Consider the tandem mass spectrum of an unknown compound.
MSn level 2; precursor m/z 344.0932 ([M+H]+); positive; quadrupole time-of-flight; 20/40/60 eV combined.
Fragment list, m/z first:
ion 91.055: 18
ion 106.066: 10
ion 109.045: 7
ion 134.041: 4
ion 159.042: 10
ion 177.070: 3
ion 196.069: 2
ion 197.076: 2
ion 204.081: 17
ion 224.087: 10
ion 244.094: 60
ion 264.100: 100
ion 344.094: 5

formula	C16H16F3NO2S
smiles	CS(=O)(=O)Cc1ccccc1NCc1ccccc1C(F)(F)F
